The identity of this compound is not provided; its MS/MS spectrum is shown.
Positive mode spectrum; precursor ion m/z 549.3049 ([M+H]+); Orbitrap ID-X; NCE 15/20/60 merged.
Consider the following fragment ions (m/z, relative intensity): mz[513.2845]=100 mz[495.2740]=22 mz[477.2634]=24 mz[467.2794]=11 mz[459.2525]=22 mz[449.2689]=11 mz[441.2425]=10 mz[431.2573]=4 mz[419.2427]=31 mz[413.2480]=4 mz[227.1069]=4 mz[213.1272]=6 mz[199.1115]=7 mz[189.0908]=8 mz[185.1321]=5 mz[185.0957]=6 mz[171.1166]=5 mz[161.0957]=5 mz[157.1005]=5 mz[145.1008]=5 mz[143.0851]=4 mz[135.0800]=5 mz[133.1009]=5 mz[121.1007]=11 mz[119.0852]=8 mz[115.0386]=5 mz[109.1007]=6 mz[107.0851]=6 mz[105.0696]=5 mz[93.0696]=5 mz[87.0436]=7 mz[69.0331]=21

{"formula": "C30H44O9", "class": "Prenol lipids", "groups": "carboxylic acid; ketone; alcohol; steroid-type tetracycle", "smiles": "CC(CC(=O)CC(C)(O)C1CC(=O)C2(C)C3=C(C(=O)C(O)C12C)C1(C)CCC(O)C(C)(C)C1CC3O)C(=O)O", "name": "20-Hydroxylganoderic acid G"}
